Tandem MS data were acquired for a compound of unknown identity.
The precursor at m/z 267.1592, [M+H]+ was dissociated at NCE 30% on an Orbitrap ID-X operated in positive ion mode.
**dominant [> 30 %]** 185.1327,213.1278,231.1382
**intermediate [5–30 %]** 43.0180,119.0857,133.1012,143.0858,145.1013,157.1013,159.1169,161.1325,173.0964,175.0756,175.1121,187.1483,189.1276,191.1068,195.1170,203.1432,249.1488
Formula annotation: C15H22O4. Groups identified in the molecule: lactone, alcohol. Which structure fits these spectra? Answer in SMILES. CC1=C2CC3C(CCC3(C)O)C(C)(O)CC2OC1=O. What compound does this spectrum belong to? Zedoalactone c.
